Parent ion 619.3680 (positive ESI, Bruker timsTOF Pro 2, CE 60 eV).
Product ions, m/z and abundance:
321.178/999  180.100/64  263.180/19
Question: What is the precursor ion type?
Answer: [2M+Na]+
Question: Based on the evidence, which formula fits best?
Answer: C15H26N2O4
Question: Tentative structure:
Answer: COCC(NC(=O)N1CC(C)C(C)(C(=O)OC)C1)C1CC1
Question: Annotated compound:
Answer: methyl (3S,4S)-1-[(1-cyclopropyl-2-methoxyethyl)carbamoyl]-3,4-dimethylpyrrolidine-3-carboxylate
